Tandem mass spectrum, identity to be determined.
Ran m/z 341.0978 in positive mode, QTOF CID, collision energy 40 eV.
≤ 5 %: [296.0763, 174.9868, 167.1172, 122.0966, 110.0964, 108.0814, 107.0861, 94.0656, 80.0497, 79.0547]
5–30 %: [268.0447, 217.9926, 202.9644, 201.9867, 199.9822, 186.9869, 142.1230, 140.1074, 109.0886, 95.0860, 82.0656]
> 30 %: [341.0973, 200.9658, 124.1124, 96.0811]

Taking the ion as [M+H]+, the neutral mass is 341.0978 - 1.0073 = 340.0905 Da.
Allowing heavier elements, C14H21BrN4O fits at +1.9 ppm (RDBE 6).
What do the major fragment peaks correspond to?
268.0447 C11H15BrN3+, loss of C3H7NO
217.9926 C6H9BrN3O+, loss of C8H13N
200.9658 C6H6BrN2O+, loss of C8H16N2
199.9822 C6H7BrN3+, loss of C8H15NO
124.1124 C8H14N+, loss of C6H8BrN3O
109.0886 C7H11N+, loss of C7H11BrN3O
96.0811 C6H10N+, loss of C8H12BrN3O
95.0860 C7H11+, loss of C7H11BrN4O
82.0656 C5H8N+, loss of C9H14BrN3O
Fragment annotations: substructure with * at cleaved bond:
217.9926 *NC(=O)c1nn(C)c(C)c1Br
200.9658 *C(=O)c1nn(C)c(C)c1Br
124.1124 *C1(C)CN2CCC1CC2
109.0886 *C1(*)CN2CCC1CC2
ID: Cc1c(Br)c(C(=O)NC2(C)CN3CCC2CC3)nn1C  FORMULA: C14H21BrN4O
Spatial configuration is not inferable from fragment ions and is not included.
